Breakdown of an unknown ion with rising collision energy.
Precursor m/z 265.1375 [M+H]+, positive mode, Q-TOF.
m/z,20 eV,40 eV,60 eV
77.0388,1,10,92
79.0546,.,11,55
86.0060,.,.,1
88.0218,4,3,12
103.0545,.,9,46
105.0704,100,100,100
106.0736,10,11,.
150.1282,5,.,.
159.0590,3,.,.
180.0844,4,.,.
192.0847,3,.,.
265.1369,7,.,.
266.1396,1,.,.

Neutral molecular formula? C14H20N2OS
Inferred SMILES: CCN(Cc1ccccc1C)C(=O)C1CSCN1
